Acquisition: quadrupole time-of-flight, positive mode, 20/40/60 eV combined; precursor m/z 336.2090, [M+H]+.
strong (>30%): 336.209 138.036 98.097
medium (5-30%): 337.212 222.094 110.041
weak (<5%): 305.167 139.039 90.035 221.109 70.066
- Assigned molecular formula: C18H26FN3O2
- Molecule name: 3-fluoro-4-(3-methylbutanamido)-N-(1-methylpiperidin-3-yl)benzamide
- Any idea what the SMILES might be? CC(C)CC(=O)Nc1ccc(C(=O)NC2CCCN(C)C2)cc1F
